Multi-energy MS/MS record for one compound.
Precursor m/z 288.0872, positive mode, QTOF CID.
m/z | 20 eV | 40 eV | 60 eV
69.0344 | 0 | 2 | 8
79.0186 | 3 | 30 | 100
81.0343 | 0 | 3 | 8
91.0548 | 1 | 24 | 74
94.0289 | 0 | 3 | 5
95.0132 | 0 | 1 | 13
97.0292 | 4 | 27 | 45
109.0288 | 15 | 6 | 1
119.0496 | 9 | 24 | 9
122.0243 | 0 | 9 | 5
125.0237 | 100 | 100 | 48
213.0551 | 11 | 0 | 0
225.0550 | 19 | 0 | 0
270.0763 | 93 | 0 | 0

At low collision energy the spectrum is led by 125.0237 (C6H5O3+); at high energy, 79.0186 (C5H3O+) takes over.
ADDUCT: [M+H]+
FRAGMENTS: 270.0763 C15H12NO4+, 225.0550 C14H9O3+, 213.0551 C13H9O3+, 125.0237 C6H5O3+, 119.0496 C8H7O+, 109.0288 C6H5O2+, 97.0292 C5H5O2+, 95.0132 C5H3O2+
FORMULA: C15H13NO5
SMILES: C(NC(=O)C1Cc2ccccc2O1)c1ccc(C(=O)O)o1
NAME: 5-{[(2,3-dihydro-1-benzofuran-2-yl)formamido]methyl}furan-2-carboxylic acid
